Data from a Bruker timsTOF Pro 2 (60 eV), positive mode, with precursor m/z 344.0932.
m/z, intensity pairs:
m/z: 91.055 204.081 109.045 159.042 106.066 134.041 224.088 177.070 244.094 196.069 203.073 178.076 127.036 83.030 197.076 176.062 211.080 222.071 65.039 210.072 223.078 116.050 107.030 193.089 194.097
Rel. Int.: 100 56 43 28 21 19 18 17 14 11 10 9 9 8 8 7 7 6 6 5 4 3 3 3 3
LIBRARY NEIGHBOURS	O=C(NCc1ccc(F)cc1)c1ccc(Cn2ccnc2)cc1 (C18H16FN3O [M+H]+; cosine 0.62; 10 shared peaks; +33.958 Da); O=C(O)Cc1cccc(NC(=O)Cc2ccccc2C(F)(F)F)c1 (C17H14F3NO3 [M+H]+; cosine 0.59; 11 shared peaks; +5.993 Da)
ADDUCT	[M+H]+
FORMULA	C16H16F3NO2S
GROUPS	sulfone, aniline nitrogen, benzene ring, trifluoromethyl
SMILES	CS(=O)(=O)Cc1ccccc1NCc1ccccc1C(F)(F)F
